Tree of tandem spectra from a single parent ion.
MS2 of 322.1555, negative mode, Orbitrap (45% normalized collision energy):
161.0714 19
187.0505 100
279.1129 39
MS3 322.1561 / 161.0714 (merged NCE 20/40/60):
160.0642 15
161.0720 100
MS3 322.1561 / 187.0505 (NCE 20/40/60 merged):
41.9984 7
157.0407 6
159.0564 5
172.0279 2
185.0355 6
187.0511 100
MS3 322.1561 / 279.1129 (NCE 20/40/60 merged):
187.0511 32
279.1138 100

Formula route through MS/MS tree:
C19H20N3O2-, minus C10H11NO gives C9H9N2O-
C19H20N3O2-, minus C9H13N gives C10H7N2O2-
C19H20N3O2-, minus C2H5N gives C17H15N2O2-
Question: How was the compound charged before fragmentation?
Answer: [M-H]-
Question: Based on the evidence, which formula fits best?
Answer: C19H21N3O2
Question: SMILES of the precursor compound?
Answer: CNCCc1ccccc1C(=O)Nc1ccc2c(c1)CCC(=O)N2
